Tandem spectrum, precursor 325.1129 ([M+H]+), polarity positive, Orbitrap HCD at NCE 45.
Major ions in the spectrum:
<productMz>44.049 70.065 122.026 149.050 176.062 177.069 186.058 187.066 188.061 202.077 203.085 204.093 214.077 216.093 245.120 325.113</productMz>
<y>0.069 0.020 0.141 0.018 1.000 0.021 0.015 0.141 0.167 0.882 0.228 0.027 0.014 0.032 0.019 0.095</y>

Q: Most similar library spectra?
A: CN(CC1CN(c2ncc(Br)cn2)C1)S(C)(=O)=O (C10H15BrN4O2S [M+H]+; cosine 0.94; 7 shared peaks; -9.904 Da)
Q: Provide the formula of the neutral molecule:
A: C14H17FN4O2S
Q: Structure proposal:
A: CN(CC1CN(c2ncnc3cc(F)ccc23)C1)S(C)(=O)=O
